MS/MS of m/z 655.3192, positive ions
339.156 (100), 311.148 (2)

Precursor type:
[2M+Na]+
Assigned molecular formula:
C15H20N6O2
What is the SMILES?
n1nc(C(=O)NCCC2=CCCCC2)cn1Cc1noc(C)n1
Instrument:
Bruker timsTOF Pro 2
CE:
stepped 20/40/60 eV
Collision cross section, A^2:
273.2
